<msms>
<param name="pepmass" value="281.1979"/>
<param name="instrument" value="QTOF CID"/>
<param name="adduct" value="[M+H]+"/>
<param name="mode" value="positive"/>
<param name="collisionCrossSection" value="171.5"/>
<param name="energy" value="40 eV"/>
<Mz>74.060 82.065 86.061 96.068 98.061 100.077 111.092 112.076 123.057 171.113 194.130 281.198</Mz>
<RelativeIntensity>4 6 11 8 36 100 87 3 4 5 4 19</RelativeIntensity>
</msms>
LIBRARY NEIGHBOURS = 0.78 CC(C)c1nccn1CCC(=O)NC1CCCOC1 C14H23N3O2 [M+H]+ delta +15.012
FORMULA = C14H24N4O2
SMILES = CC(C)c1nccn1CCC(=O)NCC1CNCCO1
